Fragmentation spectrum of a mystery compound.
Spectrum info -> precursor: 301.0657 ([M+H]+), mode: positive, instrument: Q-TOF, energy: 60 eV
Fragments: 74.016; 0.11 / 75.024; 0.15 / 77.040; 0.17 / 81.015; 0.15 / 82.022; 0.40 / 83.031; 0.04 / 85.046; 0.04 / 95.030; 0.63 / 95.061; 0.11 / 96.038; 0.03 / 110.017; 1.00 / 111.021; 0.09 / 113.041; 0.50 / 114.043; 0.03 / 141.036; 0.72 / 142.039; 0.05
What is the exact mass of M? 300.0580. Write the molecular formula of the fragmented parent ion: C12H14FN2O4S+. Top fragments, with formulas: 113.041 C6H6FO+; 110.017 C6H3FO+; 95.030 C6H4F+; 82.022 C5H3F+; 81.015 C5H2F+. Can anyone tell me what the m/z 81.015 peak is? C5H2F+. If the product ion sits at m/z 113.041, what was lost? C6H8N2O3S. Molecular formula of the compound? C12H13FN2O4S. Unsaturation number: 7. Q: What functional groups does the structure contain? methoxy; sulfonamide; benzene ring; aryl fluoride. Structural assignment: c1cc(OC)cc(F)c1S(=O)(=O)Nc1onc(C)c1C.
